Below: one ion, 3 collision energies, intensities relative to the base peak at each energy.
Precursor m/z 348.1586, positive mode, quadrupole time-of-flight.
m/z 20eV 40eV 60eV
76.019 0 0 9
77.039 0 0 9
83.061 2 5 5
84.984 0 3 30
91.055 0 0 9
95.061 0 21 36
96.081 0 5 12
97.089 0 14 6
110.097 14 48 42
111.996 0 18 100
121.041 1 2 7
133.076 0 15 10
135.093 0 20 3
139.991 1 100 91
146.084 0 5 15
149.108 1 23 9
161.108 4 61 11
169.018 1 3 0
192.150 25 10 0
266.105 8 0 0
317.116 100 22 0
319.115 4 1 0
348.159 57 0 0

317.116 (C16H18ClN4O+) dominates at low energy and 111.996 (C5H3ClN+) at high energy.
{"adduct": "[M+H]+", "formula": "C17H22ClN5O", "smiles": "n1ccc(C(=O)NCC2CCCN(C)C2c2ccnn2C)c(Cl)c1"}
